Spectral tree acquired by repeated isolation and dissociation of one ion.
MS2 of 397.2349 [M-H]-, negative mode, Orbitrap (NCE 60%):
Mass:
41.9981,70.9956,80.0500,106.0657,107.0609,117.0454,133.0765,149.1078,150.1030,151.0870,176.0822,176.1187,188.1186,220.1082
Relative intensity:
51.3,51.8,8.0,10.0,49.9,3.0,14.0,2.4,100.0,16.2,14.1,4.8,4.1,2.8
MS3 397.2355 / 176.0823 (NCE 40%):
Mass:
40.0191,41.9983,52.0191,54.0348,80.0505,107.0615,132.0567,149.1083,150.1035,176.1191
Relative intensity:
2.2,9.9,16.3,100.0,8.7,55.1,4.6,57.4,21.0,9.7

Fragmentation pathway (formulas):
C21H29N6O2-, minus C12H19N3O gives C9H10N3O-
State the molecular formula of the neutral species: C21H30N6O2. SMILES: Cc1cc(N2CCN(C(=O)c3n[nH]c4c3CC(C)OC4C)CC2)nc(C(C)C)n1.
